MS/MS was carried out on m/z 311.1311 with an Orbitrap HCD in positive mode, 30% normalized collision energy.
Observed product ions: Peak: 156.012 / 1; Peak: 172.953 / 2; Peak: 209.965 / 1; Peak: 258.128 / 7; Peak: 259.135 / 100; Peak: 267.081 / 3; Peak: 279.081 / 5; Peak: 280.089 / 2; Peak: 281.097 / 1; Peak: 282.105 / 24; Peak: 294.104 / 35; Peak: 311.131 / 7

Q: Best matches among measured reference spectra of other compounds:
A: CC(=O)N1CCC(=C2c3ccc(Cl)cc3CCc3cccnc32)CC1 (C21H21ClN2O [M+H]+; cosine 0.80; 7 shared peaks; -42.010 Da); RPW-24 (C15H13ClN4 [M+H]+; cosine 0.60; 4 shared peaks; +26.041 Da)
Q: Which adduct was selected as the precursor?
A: [M+H]+
Q: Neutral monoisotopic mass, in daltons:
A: 310.1237
Q: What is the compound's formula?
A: C19H19ClN2
Q: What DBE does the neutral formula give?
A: 11
Q: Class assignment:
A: Benzocycloheptapyridines
Q: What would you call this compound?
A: Desloratadine
Q: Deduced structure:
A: Clc1ccc2c(c1)CCc1cccnc1C2=C1CCNCC1
